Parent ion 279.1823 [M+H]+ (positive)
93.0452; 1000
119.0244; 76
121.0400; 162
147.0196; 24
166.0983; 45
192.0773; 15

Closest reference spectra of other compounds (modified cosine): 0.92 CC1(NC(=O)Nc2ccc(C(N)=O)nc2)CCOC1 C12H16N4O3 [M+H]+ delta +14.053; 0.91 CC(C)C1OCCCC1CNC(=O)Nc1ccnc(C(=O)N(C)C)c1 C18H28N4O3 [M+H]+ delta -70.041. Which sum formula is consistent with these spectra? C14H22N4O2. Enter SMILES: CCC(CC)NC(=O)Nc1cccc(C(=O)N(C)C)n1. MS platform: Bruker timsTOF Pro 2. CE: 40 eV. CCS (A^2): 172.6.
